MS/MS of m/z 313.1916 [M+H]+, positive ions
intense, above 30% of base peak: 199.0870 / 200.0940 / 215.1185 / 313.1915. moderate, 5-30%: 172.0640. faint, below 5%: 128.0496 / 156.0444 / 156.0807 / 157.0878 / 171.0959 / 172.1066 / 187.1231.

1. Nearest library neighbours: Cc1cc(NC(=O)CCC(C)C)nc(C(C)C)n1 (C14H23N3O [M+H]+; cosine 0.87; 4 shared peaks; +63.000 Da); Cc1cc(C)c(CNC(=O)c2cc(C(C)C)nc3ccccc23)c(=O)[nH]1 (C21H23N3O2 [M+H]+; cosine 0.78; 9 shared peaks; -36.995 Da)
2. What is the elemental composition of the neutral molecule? C19H24N2O2
3. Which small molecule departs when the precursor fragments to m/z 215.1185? C6H10O
4. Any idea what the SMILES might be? CC(C)c1cc(C(=O)NC2(C)CCOCC2)c2ccccc2n1
5. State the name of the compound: N-(4-methyloxan-4-yl)-2-(propan-2-yl)quinoline-4-carboxamide
6. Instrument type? Bruker timsTOF Pro 2
7. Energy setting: 20/40/60 eV combined
8. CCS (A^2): 183.4
